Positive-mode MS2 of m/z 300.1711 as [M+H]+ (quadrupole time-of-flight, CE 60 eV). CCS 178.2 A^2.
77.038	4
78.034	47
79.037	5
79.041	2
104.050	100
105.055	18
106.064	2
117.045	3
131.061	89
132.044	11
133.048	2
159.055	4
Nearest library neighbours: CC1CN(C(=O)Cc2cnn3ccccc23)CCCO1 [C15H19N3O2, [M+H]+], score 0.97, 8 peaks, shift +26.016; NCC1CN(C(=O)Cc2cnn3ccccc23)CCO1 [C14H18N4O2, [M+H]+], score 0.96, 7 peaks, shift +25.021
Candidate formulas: C8H23FN7O2P (+1.1 ppm), C17H21N3O2 (+1.5 ppm), C14H22FN3O3 (-2.3 ppm), C12H27FNO4P (-7.9 ppm); 23 CHNOPSFCl formulas within 10 ppm
Molecular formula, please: C17H21N3O2
Compute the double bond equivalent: 9
2D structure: CC1CN(C(=O)Cc2cnn3ccccc23)CC(C2CC2)O1
